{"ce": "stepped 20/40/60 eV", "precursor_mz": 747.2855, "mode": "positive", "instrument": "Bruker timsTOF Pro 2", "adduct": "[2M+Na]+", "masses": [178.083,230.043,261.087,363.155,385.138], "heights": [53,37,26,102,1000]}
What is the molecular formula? C18H22N2O6
Exam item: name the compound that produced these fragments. 3-[2-(4-cyano-2-methoxyphenoxy)-N-(oxan-4-yl)acetamido]propanoic acid
Structure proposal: C1COCCC1N(CCC(=O)O)C(=O)COc1ccc(C#N)cc1OC
